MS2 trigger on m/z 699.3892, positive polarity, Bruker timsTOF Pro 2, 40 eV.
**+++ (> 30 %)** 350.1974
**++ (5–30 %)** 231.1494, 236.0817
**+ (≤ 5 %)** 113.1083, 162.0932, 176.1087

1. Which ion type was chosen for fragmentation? [2M+H]+
2. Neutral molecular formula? C20H23N5O
3. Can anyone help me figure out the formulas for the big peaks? 350.1974 C20H24N5O+, 236.0817 C14H10N3O+, 231.1494 C14H19N2O+
4. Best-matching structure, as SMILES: CC1CN(C)CCN1C(=O)c1ccc(Cn2nnc3ccccc32)cc1
